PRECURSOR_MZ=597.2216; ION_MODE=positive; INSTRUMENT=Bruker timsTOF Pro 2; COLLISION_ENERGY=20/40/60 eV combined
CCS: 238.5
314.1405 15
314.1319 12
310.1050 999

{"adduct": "[2M+Na]+", "neutral_mass": "287.1158", "formula": "C16H17NO4", "fragments": "310.1050 C16H17NNaO4+"}
